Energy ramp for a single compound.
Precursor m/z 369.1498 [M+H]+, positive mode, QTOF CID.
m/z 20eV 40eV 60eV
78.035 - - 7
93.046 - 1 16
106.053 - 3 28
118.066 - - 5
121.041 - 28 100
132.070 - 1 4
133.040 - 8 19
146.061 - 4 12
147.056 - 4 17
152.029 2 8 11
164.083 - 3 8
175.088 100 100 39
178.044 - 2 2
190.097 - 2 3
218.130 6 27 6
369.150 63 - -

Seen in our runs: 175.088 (C10H11N2O+) tops the low-energy scan, 121.041 (C6H5N2O+) tops the high-energy scan.
fragments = 218.130 C12H16N3O+, 175.088 C10H11N2O+, 152.029 C6H6N3S+, 147.056 C8H7N2O+, 146.061 C9H8NO+, 133.040 C7H5N2O+, 121.041 C6H5N2O+, 106.053 C6H6N2+
formula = C18H20N6OS
smiles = O=C(NCCNc1ncnc2sccc12)c1ccc(NCC2CC2)nc1
name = 6-[(cyclopropylmethyl)amino]-N-[2-({thieno[2,3-d]pyrimidin-4-yl}amino)ethyl]pyridine-3-carboxamide
